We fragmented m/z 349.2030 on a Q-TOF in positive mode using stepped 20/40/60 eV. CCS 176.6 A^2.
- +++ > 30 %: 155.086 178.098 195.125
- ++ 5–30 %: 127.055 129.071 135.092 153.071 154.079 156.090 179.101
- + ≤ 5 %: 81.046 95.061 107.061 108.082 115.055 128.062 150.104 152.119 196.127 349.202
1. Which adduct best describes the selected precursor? [M+H]+
2. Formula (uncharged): C21H24N4O
3. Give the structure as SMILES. CC(NC(=O)N1CCC(c2c[nH]cn2)CC1)c1cccc2ccccc12
4. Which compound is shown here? 4-(1H-imidazol-4-yl)-N-[1-(naphthalen-1-yl)ethyl]piperidine-1-carboxamide
